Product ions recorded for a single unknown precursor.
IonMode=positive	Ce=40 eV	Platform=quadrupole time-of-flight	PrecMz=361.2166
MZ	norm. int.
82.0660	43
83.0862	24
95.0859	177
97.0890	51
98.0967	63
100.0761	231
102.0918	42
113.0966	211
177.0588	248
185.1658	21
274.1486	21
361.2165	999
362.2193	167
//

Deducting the [M+H]+ adduct from the precursor gives 361.2166 - 1.0073 = 360.2093 Da.
Formula: C17H32N2O4S, +2.9 ppm, RDBE 3 (one of 37 candidates at 10 ppm).
Interpreting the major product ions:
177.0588 C7H13O3S+, loss of C10H20N2O
113.0966 C7H13O+, loss of C10H20N2O3S
102.0918 C5H12NO+, loss of C12H21NO3S
100.0761 C5H10NO+, loss of C12H23NO3S; methylene-morpholinium
98.0967 C6H12N+, loss of C11H21NO4S
97.0890 C6H11N+, loss of C11H22NO4S
95.0859 C7H11+, loss of C10H22N2O4S
82.0660 C5H8N+, loss of C12H25NO4S
Fragment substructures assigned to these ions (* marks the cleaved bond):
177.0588 *S(=O)(=O)CCC1CCOCC1
113.0966 *CCC1CCOCC1
102.0918 *CN1CCOCC1
100.0761 *CN1CCOCC1
So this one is 4-{[(3R)-1-[2-(oxan-4-yl)ethanesulfonyl]piperidin-3-yl]methyl}morpholine, C17H32N2O4S, with SMILES O=S(=O)(CCC1CCOCC1)N1CCCC(CN2CCOCC2)C1.
